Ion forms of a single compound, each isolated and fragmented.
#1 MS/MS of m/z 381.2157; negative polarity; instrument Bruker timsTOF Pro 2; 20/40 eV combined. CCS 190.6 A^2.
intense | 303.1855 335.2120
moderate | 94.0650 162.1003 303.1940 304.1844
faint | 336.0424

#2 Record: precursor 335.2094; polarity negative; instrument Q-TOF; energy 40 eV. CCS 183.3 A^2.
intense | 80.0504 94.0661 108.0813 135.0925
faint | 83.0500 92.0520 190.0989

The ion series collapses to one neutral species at 336.2175 from 381.2157 as [M+HCOO]-, 336.2167 from 335.2094 as [M-H]-.
{"formula": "C17H28N4O3", "fragments": "from the [M+HCOO]- precursor, 335.2120 C17H27N4O3-, 303.1855 C16H23N4O2-, 162.1003 C6H14N2O3-, 94.0650 C6H8N-", "smiles": "COC1(CO)CCCN(C(=O)NCc2c(C3CCC3)cnn2C)C1"}
